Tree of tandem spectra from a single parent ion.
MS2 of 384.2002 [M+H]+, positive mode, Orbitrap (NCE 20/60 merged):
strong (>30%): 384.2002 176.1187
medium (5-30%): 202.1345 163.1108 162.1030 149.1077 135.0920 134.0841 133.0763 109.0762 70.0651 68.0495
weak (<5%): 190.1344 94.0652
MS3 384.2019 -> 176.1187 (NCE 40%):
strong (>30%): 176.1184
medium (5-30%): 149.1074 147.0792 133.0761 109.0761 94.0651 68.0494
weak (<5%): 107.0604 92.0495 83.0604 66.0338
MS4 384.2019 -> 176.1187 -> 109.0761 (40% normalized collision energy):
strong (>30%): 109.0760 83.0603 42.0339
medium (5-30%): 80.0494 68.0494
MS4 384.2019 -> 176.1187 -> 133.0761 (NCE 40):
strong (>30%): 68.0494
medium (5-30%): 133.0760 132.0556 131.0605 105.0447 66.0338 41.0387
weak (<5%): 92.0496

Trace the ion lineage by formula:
C18H25F3N5O+ -(C8H11F3N2O)-> C10H14N3+ -(C4H5N)-> C6H9N2+
C18H25F3N5O+ -(C8H11F3N2O)-> C10H14N3+ -(C2H5N)-> C8H9N2+
Q: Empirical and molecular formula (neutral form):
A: C18H24F3N5O
Q: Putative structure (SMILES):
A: c1(N2CCN(C3CCN(CC(F)(F)F)C3=O)CC2)cc(C)nc(C2CC2)n1
Q: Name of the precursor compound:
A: 3-[4-(2-cyclopropyl-6-methylpyrimidin-4-yl)piperazin-1-yl]-1-(2,2,2-trifluoroethyl)pyrrolidin-2-one
